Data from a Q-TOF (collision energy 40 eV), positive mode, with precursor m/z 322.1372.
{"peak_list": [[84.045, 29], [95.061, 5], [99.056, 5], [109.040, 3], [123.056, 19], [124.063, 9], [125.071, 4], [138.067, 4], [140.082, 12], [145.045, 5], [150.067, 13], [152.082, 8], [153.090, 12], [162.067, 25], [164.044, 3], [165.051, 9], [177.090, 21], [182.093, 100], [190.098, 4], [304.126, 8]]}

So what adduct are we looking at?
[M+H]+
Candidate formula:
C16H17F2N3O2
Ion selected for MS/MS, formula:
C16H18F2N3O2+
Q: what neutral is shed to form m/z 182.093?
C8H6F2
Canonical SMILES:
COc1cc(C)nc(N2CC(O)CC2c2ccc(F)c(F)c2)n1
